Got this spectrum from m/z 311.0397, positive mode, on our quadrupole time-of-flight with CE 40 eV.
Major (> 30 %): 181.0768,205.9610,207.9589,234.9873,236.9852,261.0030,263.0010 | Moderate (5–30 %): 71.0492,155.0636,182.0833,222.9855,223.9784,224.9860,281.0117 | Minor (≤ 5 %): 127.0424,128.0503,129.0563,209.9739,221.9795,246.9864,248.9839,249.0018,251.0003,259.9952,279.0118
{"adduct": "[M+H]+", "neutral_mass": "310.0317", "precursor_ion": "C13H16BrN2O2+", "fragments": "279.0118 C12H12BrN2O+; 261.0030 C12H10BrN2+; 234.9873 C10H8BrN2+; 222.9855 C9H8BrN2+; 205.9610 C9H5BrN+; 182.0833 C12H10N2+; 181.0768 C12H9N2+; 71.0492 C4H7O+", "neutral_losses": "CH4O (methanol) to 279.0118", "formula": "C13H15BrN2O2", "rdbe": "7", "groups": "alcohol; methoxy; benzene ring; pyridine; aryl bromide", "smiles": "COCC(O)CNc1ccc2cccc(Br)c2n1"}
